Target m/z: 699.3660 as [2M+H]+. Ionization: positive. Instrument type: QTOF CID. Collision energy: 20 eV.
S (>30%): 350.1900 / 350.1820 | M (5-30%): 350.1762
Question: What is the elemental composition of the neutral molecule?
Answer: C21H23N3O2
